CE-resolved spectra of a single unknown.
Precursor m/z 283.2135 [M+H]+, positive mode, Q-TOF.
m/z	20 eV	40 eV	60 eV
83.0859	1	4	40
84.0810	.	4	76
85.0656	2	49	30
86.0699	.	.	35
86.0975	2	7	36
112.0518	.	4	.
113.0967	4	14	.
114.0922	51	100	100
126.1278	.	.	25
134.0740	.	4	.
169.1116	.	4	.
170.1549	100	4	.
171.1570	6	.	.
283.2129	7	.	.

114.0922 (C6H12NO+) becomes the base peak at high energy, while 170.1549 (C10H20NO+) holds that role at low energy.
{"fragments": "170.1549 C10H20NO+, 126.1278 C8H16N+, 114.0922 C6H12NO+, 113.0967 C7H13O+, 86.0975 C5H12N+, 86.0699 C3H8N3+, 85.0656 C5H9O+, 84.0810 C5H10N+", "formula": "C14H26N4O2", "smiles": "CCN(Cc1nc(N(C)C)no1)C1CCOC(C)(C)C1", "name": "5-{[(2,2-dimethyloxan-4-yl)(ethyl)amino]methyl}-N,N-dimethyl-1,2,4-oxadiazol-3-amine"}
